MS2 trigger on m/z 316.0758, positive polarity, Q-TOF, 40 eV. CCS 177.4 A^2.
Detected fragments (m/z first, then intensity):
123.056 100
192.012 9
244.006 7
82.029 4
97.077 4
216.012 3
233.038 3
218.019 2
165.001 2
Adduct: [M+H]+
Formula: C15H13N3O3S
Smiles: Cc1c(C(=O)Nc2ccc3sc(C(=O)O)cc3c2)cnn1C
Name: 5-(1,5-dimethyl-1H-pyrazole-4-amido)-1-benzothiophene-2-carboxylic acid
